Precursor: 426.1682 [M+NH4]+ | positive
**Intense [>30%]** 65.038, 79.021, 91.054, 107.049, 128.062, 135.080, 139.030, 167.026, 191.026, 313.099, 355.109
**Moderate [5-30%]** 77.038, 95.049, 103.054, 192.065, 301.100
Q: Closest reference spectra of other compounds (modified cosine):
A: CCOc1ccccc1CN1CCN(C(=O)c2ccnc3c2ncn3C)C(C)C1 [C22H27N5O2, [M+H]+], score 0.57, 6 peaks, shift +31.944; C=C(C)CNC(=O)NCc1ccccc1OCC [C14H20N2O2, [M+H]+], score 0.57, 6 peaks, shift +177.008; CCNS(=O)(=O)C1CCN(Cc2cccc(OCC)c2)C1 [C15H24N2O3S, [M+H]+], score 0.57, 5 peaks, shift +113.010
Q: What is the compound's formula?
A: C21H25ClO6
Q: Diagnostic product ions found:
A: 107.049 = hydroxybenzyl, 91.054 = benzyl/tropylium, 77.038 = phenyl
Q: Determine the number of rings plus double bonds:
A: 9
Q: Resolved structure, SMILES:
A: CCOc1ccc(Cc2cc(C3OC(CO)C(O)C(O)C3O)ccc2Cl)cc1
Q: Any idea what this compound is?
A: Dapagliflozin
Q: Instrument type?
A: Orbitrap ID-X, MSn scans merged into one pseudo-MS2
Q: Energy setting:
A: NCE 15/20/40/60 merged
